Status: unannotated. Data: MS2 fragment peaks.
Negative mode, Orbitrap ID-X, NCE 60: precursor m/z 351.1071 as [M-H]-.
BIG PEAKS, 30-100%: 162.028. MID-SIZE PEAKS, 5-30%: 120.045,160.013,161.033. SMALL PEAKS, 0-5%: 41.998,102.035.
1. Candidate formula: C16H15F3N4O2
2. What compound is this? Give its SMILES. CC1(C)c2cccc(C(=O)NO)c2CN1c1cnc(C(F)(F)F)cn1
